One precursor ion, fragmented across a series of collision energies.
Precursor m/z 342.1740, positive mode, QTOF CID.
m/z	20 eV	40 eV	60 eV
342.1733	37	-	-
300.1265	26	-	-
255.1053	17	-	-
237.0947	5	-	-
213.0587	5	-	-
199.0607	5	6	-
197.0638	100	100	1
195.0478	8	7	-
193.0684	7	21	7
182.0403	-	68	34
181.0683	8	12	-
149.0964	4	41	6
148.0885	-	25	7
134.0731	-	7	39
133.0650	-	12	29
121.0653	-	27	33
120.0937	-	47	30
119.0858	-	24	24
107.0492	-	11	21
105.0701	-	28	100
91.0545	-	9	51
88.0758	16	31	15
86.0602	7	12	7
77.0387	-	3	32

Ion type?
[M+H]+
What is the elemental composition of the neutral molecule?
C17H27NO4S
Give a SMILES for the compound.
CCCOc1cc(C)c(C(C)C)cc1S(=O)(=O)N1CCOCC1
Identity:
4-[4-methyl-5-(propan-2-yl)-2-propoxybenzenesulfonyl]morpholine
